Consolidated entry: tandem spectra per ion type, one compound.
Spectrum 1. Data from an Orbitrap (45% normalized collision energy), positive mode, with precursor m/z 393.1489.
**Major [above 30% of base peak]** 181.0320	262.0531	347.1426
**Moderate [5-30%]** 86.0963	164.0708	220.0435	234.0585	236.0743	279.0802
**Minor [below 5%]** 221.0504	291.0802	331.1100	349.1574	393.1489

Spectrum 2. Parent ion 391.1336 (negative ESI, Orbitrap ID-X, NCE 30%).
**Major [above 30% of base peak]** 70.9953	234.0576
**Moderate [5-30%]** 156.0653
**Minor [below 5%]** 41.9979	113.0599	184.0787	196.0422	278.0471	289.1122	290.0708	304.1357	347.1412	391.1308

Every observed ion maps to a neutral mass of 392.1416 from 393.1489 as [M+H]+, 392.1409 from 391.1336 as [M-H]-.
{"formula": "C19H24N2O5S", "smiles": "COc1ccc(-c2nc(C)c(C(=O)NC(CC(C)C)C(=O)O)s2)cc1OC", "name": "EiM08-12818"}
